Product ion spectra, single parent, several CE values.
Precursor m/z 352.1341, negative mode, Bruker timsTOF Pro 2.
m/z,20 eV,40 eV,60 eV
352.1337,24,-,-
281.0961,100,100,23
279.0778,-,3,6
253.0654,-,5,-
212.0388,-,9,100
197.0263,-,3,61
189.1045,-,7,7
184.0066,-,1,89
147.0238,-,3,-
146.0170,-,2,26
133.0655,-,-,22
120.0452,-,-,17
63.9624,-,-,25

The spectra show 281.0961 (C13H17N2O3S-) as the strongest signal at low energy, with 212.0388 (C9H10NO3S-) taking its place at high energy.
Which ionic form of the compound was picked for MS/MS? [M-H]-
What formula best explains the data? C16H23N3O4S
Structure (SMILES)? O=S(=O)(NC1CCN(C(=O)NCC)C1)c1ccc2c(c1)CCCO2
